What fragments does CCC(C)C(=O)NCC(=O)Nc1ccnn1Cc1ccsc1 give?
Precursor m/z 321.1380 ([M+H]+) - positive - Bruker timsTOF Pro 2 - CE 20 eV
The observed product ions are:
{"mz": [96.056, 97.011, 142.087, 180.060, 237.081, 238.089, 321.138], "int": [9, 78, 3, 100, 10, 6, 12]}
CCS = 177.2
